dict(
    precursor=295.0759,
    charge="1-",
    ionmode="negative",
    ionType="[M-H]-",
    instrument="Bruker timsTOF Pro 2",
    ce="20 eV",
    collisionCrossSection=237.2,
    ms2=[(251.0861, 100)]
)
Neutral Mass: 296.0831
Candidate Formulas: C13H16N2O4S (+0.3 ppm), C16H12F4O (+2.5 ppm), C8H17ClN6O2S (+3.2 ppm), C10H17FN2O5S (-3.5 ppm), C9H15F2N4O3P (-6.1 ppm); 50 CHNOPSFCl formulas within 10 ppm
Formula: C13H16N2O4S
Fragments: 251.0861 C12H15N2O2S-
Rdbe: 7
Smiles: CC(C)C1C(=O)NCCN1C(=O)c1ccc(C(=O)O)s1
